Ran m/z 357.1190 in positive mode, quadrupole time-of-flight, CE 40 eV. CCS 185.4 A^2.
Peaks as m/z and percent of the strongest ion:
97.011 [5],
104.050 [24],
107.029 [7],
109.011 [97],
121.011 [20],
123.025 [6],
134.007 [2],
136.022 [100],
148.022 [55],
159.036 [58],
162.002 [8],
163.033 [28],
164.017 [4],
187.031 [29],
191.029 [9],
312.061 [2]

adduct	[M+H]+
precursor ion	C18H18FN4OS+
fragments	159.036 C9H4FN2+; 136.022 C7H6NS+; 109.011 C6H5S+
formula	C18H17FN4OS
smiles	CN(C)C(CNc1oc(-c2ccccc2F)nc1C#N)c1cccs1
name	5-{[2-(dimethylamino)-2-(thiophen-2-yl)ethyl]amino}-2-(2-fluorophenyl)-1,3-oxazole-4-carbonitrile
